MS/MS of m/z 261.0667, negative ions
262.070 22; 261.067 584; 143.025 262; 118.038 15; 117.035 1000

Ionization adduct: [M-H]-. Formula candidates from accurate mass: C16H10N2O2 (-1.0 ppm), C7H16ClFN2O5 (+3.0 ppm), C13H11FN2O3 (-5.3 ppm), C7H17Cl2FN4O (-9.0 ppm); 32 CHNOPSFCl formulas within 10 ppm. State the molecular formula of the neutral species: C16H10N2O2. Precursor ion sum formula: C16H9N2O2-. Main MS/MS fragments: 143.025 C8H3N2O-, 117.035 C8H5O-. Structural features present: amide; nitrile; benzene ring; furan. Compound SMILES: N#Cc1cccc(NC(=O)c2cc3ccccc3o2)c1. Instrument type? Bruker timsTOF Pro 2. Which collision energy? stepped 20/40/60 eV. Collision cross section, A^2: 161.8.
